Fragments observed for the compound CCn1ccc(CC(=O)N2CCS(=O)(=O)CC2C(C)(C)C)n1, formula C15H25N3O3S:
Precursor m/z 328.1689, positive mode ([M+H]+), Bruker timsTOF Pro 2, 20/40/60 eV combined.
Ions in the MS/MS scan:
strong (>30%): 109.0769 328.1696
medium (5-30%): 81.0457 137.0718
weak (<5%): 192.1062
